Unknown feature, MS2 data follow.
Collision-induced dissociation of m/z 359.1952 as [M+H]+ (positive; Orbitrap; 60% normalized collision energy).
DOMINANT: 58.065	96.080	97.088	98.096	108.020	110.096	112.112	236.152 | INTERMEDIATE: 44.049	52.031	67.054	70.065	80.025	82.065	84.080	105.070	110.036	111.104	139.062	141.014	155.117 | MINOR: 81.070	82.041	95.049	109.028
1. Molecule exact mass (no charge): 358.1893
2. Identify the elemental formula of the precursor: C20H27N2O4+
3. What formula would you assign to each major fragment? 236.152 C13H20N2O2+; 112.112 C7H14N+; 110.096 C7H12N+; 108.020 C6H4O2+; 98.096 C6H12N+; 97.088 C6H11N+; 96.080 C6H10N+; 58.065 C3H8N+
4. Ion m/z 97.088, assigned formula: C6H11N+
5. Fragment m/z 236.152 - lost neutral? C7H7O2
6. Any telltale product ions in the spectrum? 84.080 = tetrahydropyridinium (piperidine type)
7. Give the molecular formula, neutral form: C20H26N2O4
8. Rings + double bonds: 9
9. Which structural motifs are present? amide; methoxy; tertiary amine; benzene ring; piperidine; furan
10. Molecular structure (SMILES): COc1ccccc1OCc1ccc(C(=O)NCC2CCCN(C)C2)o1
